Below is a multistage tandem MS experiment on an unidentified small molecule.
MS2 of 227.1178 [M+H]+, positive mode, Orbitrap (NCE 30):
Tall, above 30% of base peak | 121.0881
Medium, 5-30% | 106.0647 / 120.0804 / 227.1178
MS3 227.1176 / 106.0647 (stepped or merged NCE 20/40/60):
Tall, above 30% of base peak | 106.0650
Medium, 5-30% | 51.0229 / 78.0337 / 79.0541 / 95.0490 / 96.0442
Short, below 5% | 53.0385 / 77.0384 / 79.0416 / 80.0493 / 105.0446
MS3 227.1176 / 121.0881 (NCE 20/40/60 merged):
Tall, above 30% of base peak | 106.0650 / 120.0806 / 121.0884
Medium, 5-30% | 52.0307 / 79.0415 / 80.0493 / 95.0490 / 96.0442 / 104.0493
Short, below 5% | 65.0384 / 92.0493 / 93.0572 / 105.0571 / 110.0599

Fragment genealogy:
C14H15N2O+, minus C7H7NO gives C7H8N+
C14H15N2O+, minus C6H4NO gives C8H11N+
Question: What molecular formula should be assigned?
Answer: C14H14N2O
Question: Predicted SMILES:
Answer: c1ccncc1C(C)(C)C(=O)c1cccnc1
Question: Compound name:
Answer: metyrapone
